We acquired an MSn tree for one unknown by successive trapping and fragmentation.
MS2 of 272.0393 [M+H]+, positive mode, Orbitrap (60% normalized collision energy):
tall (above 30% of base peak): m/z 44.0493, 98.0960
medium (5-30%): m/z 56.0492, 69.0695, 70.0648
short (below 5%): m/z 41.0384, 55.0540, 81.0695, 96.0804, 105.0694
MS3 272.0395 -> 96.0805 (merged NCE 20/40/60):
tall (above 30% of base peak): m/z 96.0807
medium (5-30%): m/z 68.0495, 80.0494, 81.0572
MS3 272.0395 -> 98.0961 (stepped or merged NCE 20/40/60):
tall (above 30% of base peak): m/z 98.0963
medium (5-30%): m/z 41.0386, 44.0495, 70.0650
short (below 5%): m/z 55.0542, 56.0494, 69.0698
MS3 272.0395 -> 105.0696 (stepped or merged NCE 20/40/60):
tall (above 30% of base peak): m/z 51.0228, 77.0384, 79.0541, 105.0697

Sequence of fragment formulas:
C10H15BrN3O+ -(C4H5BrN2O)-> C6H10N+
C10H15BrN3O+ -(C4H3BrN2O)-> C6H12N+
formula	C10H14BrN3O
smiles	Brc1cnc(OCC2CCCNC2)nc1
